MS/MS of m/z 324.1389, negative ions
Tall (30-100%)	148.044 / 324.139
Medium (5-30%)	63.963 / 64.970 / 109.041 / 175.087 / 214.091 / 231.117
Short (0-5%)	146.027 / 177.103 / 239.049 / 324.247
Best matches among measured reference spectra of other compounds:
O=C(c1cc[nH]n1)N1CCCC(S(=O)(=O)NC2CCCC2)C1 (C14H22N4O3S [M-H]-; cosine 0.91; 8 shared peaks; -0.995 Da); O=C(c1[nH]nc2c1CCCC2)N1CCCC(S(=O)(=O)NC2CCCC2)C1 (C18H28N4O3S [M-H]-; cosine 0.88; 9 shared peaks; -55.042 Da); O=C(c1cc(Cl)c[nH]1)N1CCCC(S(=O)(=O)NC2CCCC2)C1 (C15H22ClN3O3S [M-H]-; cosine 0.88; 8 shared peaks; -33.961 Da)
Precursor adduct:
[M-H]-
Q: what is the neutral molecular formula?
C15H23N3O3S
Can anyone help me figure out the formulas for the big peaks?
175.087 C10H11N2O-, 148.044 C5H10NO2S-, 109.041 C5H5N2O-
Annotated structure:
O=C(c1ccc[nH]1)N1CCCC(S(=O)(=O)NC2CCCC2)C1
MS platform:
Bruker timsTOF Pro 2
Which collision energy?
20/40/60 eV combined
CCS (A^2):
172.1
